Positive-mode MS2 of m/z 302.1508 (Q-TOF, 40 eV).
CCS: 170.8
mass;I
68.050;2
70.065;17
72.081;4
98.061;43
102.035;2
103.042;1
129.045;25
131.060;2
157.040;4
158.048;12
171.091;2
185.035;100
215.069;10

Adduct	[M+H]+
Formula	C16H19N3O3
Fragments	185.035 C10H5N2O2+; 158.048 C9H6N2O+; 157.040 C9H5N2O+; 129.045 C8H5N2+; 98.061 C5H8NO+; 72.081 C4H10N+; 70.065 C4H8N+
Name	ethyl 3-{[methyl(prop-2-en-1-yl)carbamoyl]amino}-1H-indole-2-carboxylate
Smiles	c12ccccc1[nH]c(C(=O)OCC)c2NC(=O)N(C)CC=C
